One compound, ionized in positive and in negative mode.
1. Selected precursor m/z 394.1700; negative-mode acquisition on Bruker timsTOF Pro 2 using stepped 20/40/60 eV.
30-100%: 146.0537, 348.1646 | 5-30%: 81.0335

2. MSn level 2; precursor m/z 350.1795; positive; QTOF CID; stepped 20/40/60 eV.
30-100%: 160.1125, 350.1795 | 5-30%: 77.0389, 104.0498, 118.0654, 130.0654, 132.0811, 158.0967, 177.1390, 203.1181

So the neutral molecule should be 349.1718 from 394.1700 as [M+HCOO]-; 349.1722 from 350.1795 as [M+H]+.
- Neutral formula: C17H21F2N5O
- Major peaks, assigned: from the [M+H]+ precursor, 177.1390 C11H17N2+; 160.1125 C11H14N+; 158.0967 C11H12N+; 132.0811 C9H10N+; 104.0498 C7H6N+
- Output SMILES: O=C(Nc1cnn(CC(F)F)c1)NC1CCCN(c2ccccc2)C1
